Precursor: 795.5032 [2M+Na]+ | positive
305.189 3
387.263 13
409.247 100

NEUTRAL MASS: 386.2569
FORMULA: C23H34N2O3
GROUPS: amide; benzene ring; piperidine
SMILES: c1(C)ccc(C(=O)N2CCC(NC(=O)C(CC)OC3CCCCC3)CC2)cc1
INSTRUMENT: Bruker timsTOF Pro 2
COLLISION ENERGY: 40 eV
CCS: 283.1
